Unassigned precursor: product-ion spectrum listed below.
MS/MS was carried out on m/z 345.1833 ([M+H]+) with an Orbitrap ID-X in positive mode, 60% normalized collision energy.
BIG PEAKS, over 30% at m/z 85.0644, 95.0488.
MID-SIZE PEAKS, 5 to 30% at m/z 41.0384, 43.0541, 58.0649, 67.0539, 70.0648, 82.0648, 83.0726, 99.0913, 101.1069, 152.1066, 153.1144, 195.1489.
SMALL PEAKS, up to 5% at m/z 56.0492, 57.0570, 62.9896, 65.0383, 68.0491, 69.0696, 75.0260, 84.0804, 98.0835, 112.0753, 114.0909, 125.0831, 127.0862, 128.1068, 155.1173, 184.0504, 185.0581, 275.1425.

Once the [M+H]+ adduct is accounted for, M = 345.1833 - 1.0073 = 344.1760 Da.
Formula: C16H28N2O4S, -2.8 ppm, RDBE 4 (one of 29 candidates at 5 ppm).
Sub-formulas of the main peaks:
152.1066 C9H14NO+, loss of C7H15NO3S
101.1069 C5H13N2+, loss of C11H16O4S
95.0488 C6H7O+, loss of C10H22N2O3S
85.0644 C5H9O+, loss of C11H20N2O3S
67.0539 C5H7+, loss of C11H22N2O4S
Correct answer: CC(C)C(=O)N1CCCN(C(=O)C2(S(C)(=O)=O)CCCC2)CC1 with formula C16H28N2O4S
